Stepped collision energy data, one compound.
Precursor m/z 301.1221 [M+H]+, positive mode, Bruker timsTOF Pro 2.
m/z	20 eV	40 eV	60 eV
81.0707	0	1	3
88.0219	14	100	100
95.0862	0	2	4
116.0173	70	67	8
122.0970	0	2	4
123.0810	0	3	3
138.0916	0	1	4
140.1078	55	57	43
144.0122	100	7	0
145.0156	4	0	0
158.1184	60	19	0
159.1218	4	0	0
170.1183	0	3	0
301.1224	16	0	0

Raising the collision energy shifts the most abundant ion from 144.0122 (C5H6NO2S+) to 88.0219 (C3H6NS+).
{"fragments": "158.1184 C8H16NO2+, 144.0122 C5H6NO2S+, 140.1078 C8H14NO+, 116.0173 C4H6NOS+, 88.0219 C3H6NS+", "formula": "C13H20N2O4S", "smiles": "OC(=O)CCC1CCCCN1C(=O)CN1CSCC1=O"}
